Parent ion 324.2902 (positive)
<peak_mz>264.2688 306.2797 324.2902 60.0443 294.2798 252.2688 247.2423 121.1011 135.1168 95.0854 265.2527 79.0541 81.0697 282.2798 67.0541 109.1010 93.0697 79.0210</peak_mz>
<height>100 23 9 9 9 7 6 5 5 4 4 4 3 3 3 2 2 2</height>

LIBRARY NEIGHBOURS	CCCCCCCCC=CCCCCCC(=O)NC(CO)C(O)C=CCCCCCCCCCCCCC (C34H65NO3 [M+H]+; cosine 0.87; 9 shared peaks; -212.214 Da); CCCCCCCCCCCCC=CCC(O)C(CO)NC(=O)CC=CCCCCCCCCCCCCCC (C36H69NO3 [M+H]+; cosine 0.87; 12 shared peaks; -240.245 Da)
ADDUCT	[M+H-H2O]+
CANDIDATE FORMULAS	C20H39NO3 (+1.4 ppm)
FORMULA	C20H39NO3
NEUTRAL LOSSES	H2O (water) to 306.2797
CLASS	Lipids and lipid-like molecules > Sphingolipids > Ceramides
SMILES	CCCCCCCCCCCCCC=CC(O)C(CO)NC(C)=O
NAME	N-acetylsphingosine
INSTRUMENT	Orbitrap ID-X
COLLISION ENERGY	15% (normalized)
